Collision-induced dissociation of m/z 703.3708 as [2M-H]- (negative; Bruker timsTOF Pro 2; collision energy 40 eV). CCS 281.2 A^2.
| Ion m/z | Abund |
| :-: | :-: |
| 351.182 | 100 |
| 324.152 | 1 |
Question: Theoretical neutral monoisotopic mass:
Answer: 352.1899
Question: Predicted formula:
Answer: C20H24N4O2
Question: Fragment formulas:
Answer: 351.182 C20H23N4O2-
Question: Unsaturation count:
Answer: 11
